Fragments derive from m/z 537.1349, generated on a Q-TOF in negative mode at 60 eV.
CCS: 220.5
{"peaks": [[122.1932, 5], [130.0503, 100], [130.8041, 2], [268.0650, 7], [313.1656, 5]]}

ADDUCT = [2M-H]-
NEUTRAL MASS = 269.0722
FORMULA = C12H15NO4S
FRAGMENTS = 268.0650 C12H14NO4S-, 130.0503 C5H8NO3-
SMILES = C(=O)(O)C1CN(C(=O)CCc2cccs2)CCO1
